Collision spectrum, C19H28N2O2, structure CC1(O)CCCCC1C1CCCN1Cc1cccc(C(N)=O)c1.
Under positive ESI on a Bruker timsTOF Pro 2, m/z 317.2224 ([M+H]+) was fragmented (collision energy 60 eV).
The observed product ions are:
strong (>30%): 106.0658 [C7H8N+] 134.0608 [C8H8NO+]
medium (5-30%): 77.0394 [C6H5+] 79.0550 [C6H7+]
weak (<5%): 78.0345 91.0549 [C7H7+] 92.0507 [C6H6N+] 116.0506 [C8H6N+]
